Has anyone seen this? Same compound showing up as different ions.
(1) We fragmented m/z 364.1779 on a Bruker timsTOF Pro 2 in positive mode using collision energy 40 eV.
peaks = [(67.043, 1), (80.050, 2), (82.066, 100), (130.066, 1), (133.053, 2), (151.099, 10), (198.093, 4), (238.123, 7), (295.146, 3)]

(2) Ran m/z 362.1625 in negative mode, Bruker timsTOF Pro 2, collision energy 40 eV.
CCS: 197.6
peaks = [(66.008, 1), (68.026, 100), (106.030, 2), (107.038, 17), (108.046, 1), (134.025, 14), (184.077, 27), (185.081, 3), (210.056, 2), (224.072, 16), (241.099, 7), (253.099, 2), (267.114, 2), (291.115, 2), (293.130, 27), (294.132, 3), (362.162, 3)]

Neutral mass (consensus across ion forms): 363.1706 from 364.1779 as [M+H]+; 363.1698 from 362.1625 as [M-H]-
- Formula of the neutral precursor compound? C20H21N5O2
- Annotate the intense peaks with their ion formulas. from the [M+H]+ precursor, 198.093 C13H12NO+, 151.099 C7H11N4+, 82.066 C5H8N+
- Can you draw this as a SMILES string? O=C(CN1CCC(n2cncn2)C1)Nc1ccc(Oc2ccccc2)cc1
